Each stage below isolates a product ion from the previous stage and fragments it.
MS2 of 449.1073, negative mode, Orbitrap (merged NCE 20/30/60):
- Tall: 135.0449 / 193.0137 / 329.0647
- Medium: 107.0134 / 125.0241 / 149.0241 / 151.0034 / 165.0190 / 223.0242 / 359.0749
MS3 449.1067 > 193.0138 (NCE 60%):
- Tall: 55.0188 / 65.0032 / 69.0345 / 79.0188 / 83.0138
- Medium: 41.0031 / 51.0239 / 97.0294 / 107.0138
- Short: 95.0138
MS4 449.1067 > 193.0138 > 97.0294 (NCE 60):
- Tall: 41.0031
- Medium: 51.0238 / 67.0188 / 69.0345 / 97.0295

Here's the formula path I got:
C21H21O11- -(C12H16O6)-> C9H5O5- -(C4O3)-> C5H5O2-
adduct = [M-H]-
formula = C21H22O11
smiles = O=C1CC(c2ccc(O)c(O)c2)Oc2cc(O)c(C3OC(CO)C(O)C(O)C3O)c(O)c21
name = 2-(3,4-dihydroxyphenyl)-5,7-dihydroxy-6-[3,4,5-trihydroxy-6-(hydroxymethyl)oxan-2-yl]-2,3-dihydrochromen-4-one
